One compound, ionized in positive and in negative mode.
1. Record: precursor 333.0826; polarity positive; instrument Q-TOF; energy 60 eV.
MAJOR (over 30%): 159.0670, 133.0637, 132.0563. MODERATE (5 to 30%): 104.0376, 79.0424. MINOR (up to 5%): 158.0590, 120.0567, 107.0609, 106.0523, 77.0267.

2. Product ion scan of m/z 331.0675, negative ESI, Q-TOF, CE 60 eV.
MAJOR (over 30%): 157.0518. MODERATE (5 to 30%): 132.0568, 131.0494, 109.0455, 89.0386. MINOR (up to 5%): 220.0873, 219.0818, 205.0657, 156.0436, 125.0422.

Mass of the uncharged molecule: 332.0753 from 333.0826 as [M+H]+, 332.0748 from 331.0675 as [M-H]-.
Anyone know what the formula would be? C15H13FN4O2S. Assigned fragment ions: from the [M-H]- precursor, 157.0518 C8H5N4-, 109.0455 C7H6F-, 89.0386 C7H5-. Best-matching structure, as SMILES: Cc1ccc(S(=O)(=O)Nc2cnccc2-n2cccn2)c(F)c1.
